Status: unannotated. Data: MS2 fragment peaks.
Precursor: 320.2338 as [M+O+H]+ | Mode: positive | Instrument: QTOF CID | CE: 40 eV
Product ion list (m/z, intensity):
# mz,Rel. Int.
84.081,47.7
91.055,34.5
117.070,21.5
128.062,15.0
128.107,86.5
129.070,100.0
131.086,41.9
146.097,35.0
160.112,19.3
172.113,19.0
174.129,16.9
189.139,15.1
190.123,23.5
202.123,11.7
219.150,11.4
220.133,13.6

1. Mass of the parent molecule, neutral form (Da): 303.2311
2. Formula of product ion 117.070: C9H9+
3. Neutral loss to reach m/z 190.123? C6H14N2O
4. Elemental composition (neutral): C18H29N3O
5. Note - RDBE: 6
6. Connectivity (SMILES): C(O)(CN1CC(CN)C(c2ccccc2)C1)CN(C)C1CC1
